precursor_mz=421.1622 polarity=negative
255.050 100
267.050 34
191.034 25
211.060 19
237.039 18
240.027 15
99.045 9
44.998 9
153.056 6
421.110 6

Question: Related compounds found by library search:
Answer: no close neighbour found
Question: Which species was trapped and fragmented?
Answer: [M+Cl]-
Question: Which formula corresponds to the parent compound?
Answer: C19H30O8
Question: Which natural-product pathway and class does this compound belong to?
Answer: Terpenoids; Apocarotenoids
Question: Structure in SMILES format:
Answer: CC1=CC(=O)CC(C)(C)C1C=CC(CO)OC1OC(CO)C(O)C(O)C1O
Question: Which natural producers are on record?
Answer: Opuntia ficus-indica
Question: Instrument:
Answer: Orbitrap ID-X
Question: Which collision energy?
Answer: NCE 30%
